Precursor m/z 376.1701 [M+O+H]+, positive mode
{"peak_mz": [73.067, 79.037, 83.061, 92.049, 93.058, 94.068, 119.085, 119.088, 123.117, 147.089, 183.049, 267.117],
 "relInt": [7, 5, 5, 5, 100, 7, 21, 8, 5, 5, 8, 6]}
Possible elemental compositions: C19H25N3O2S (+3.2 ppm), C15H25N3O7 (-3.7 ppm), C13H28Cl2FN5O (+6.7 ppm), C24H25NS (-8.0 ppm); 63 CHNOPSFCl formulas within 10 ppm
What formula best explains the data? C19H25N3O2S
Best-matching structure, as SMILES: CC(C)c1ccc(S(=O)(=O)N2CCN(Cc3ccccn3)CC2)cc1
Instrument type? Bruker timsTOF Pro 2
Energy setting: 40 eV
CCS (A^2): 193.6
